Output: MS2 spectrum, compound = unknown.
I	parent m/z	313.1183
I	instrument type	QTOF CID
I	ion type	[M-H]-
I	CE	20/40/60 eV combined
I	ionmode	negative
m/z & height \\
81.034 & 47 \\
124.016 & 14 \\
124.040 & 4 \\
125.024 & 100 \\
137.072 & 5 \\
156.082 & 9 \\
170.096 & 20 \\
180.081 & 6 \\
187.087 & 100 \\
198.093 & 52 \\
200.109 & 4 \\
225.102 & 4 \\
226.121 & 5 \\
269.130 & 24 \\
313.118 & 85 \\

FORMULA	C17H18N2O4
SMILES	c1(C)cccc(C2C(=O)NCCN2Cc2occc2C(=O)O)c1
NAME	2-{[2-(3-methylphenyl)-3-oxopiperazin-1-yl]methyl}furan-3-carboxylic acid
